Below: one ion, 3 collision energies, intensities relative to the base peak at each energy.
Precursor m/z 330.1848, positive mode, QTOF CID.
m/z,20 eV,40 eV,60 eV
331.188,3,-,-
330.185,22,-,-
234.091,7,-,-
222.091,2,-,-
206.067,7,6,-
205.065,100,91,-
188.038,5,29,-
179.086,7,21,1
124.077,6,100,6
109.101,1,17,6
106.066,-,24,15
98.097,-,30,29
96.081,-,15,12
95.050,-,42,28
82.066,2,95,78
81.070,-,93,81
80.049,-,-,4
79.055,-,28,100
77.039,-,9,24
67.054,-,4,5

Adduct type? [M+H]+
What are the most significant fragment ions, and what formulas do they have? 188.038 C7H10NO3S+, 124.077 C7H10NO+, 109.101 C8H13+, 106.066 C7H8N+, 98.097 C6H12N+, 96.081 C6H10N+, 95.050 C6H7O+, 82.066 C5H8N+
Elemental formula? C15H27N3O3S
Structure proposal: C1(CNC(=O)N2CCC(CS(N)(=O)=O)CC2)(C2CC2)CCC1
